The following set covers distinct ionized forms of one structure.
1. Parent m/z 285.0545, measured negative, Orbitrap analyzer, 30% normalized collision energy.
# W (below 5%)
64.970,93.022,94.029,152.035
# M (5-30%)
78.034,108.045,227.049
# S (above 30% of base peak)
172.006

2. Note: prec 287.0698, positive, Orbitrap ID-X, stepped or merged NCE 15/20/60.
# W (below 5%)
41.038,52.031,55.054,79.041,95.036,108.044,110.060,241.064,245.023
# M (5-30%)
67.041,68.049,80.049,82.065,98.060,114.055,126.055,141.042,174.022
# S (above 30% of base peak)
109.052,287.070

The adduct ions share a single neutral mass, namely 286.0618 from 285.0545 as [M-H]-; 286.0625 from 287.0698 as [M+H]+.
formula: C11H14N2O5S
fragments: from the [M-H]- precursor, 227.049 C9H11N2O3S-; 172.006 C6H6NO3S-; 108.045 C6H6NO-; 78.034 C5H4N-; 64.970 HO2S-
smiles: C=CCN(CC(=O)O)S(=O)(=O)c1cncc(OC)c1
